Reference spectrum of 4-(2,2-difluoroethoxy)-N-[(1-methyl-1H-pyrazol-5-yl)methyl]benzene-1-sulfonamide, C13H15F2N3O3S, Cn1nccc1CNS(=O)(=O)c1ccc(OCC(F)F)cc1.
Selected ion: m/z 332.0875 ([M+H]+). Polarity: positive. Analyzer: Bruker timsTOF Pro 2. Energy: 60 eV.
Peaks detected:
95.061 (100, C5H7N2+), 110.072 (62), 83.061 (33, C4H7N2+), 96.057 (29), 83.029 (14), 81.045 (13, C4H5N2+), 92.026 (11), 82.052 (10, C4H6N2+), 109.045 (10, C7H6F+), 111.024 (10), 93.045 (6, C5H5N2+), 157.046 (4, C8H7F2O+), 173.042 (3), 77.038 (2, C6H5+)
Ion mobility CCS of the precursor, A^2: 177.4
